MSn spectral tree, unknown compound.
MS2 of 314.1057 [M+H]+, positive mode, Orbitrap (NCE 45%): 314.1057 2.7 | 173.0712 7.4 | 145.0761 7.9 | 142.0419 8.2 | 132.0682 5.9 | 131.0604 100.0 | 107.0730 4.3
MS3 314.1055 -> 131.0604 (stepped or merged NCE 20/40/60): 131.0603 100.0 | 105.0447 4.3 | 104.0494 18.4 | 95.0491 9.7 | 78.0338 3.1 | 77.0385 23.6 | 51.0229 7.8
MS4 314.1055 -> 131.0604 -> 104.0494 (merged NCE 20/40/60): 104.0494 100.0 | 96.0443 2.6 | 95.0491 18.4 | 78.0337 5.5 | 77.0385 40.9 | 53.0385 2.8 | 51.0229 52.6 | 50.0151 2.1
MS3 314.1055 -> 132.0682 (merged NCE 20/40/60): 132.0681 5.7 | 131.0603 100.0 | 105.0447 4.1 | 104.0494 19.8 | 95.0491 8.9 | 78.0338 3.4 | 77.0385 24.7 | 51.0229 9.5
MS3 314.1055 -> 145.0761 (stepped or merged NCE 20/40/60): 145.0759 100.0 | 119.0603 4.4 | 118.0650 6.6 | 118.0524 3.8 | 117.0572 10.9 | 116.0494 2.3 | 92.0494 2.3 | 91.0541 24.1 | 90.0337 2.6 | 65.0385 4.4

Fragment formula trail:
C17H17ClN3O+ -(C9H10ClNO)-> C8H7N2+ -(CHN)-> C7H6N+
C17H17ClN3O+ -(C9H9ClNO)-> C8H8N2+
C17H17ClN3O+ -(C8H8ClNO)-> C9H9N2+
Q: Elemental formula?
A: C17H16ClN3O
Q: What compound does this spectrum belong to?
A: 3-(1H-1,3-BENZODIAZOL-5-YL)-N-(3-CHLORO-4-METHYLPHENYL)PROPANAMIDE
Q: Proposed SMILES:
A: Cc1ccc(NC(=O)CCc2ccc3nc[nH]c3c2)cc1Cl
